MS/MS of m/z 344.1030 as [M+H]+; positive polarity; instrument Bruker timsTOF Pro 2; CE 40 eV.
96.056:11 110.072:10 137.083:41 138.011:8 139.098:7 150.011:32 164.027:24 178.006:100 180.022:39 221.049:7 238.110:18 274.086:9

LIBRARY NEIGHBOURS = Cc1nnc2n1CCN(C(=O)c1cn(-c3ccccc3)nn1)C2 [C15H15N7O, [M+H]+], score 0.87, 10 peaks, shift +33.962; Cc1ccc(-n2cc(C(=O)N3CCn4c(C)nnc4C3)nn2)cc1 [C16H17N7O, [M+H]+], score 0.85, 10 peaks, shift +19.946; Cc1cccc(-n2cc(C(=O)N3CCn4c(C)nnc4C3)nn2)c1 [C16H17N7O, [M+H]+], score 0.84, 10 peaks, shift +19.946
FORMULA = C15H14ClN7O
FRAGMENTS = 137.083 C6H9N4+, 110.072 C5H8N3+, 96.056 C4H6N3+
SMILES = Cc1nnc2n1CCN(C(=O)c1cn(-c3ccccc3Cl)nn1)C2
